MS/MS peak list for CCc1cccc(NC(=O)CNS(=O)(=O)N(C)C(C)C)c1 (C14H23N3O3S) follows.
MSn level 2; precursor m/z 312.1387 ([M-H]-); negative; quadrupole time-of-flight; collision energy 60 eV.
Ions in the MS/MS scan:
63.9613|38.8 = O2S-, 64.9694|100.0 = HO2S-, 78.9720|15.1 = HNO2S-, 79.9573|5.7 = O3S-, 91.9799|8.4 = CH2NO2S-, 105.0561|17.8, 119.0745|24.3 = C8H9N-, 120.0814|64.9 = C8H10N-
CCS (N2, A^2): 181.5
